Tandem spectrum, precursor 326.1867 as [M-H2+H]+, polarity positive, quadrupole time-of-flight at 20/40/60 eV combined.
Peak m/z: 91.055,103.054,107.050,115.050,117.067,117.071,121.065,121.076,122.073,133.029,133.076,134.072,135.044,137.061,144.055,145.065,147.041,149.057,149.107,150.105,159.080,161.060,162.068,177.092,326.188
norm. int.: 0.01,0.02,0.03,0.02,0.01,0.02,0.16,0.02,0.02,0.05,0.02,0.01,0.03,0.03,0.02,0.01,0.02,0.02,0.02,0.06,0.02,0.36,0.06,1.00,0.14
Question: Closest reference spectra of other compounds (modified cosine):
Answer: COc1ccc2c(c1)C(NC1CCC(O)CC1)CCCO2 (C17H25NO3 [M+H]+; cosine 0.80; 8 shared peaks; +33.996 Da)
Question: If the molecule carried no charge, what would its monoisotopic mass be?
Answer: 327.1947
Question: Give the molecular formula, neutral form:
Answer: C19H25N3O2
Question: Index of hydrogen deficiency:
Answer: 9
Question: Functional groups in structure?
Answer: methoxy, secondary amine, benzene ring, pyridine
Question: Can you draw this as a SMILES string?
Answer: COc1ccc2c(c1)OCCCC2NCc1cccnc1N(C)C
Question: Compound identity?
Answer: 3-{[(8-methoxy-2,3,4,5-tetrahydro-1-benzoxepin-5-yl)amino]methyl}-N,N-dimethylpyridin-2-amine
